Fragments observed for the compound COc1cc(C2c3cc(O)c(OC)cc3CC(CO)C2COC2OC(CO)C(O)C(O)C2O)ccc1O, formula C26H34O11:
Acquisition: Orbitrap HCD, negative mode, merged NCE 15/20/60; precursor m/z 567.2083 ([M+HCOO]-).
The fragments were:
[59.0137 (100) / 521.2011 (100) / 71.0138 (45) / 344.1245 (36) / 109.0295 (21) / 359.1481 (21) / 313.1066 (20) / 101.0244 (19) / 85.0294 (19) / 241.0499 (14) / 173.0607 (12) / 159.0451 (12) / 255.0653 (11) / 89.0244 (11) / 113.0245 (10) / 311.0911 (9)]
